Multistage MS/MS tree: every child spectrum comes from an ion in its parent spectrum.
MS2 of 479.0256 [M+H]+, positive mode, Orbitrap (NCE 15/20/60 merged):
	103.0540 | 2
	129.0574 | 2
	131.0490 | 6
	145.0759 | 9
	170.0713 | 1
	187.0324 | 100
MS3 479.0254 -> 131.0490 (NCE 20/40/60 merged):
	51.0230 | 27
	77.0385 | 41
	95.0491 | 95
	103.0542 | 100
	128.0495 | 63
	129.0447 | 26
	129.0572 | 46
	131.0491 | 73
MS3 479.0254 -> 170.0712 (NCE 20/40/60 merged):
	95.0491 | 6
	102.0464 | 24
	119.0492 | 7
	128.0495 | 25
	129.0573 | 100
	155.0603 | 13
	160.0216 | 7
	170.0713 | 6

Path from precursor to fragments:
C21H18Cl3N4OS+ -(C12H11Cl3N4S)-> C9H7O+
{"formula": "C21H17Cl3N4OS", "class": "Cinnamic acid amides", "smiles": "O=C(C=Cc1ccccc1)NC(NC(=S)Nc1cccc2cccnc12)C(Cl)(Cl)Cl", "name": "salubrinal"}
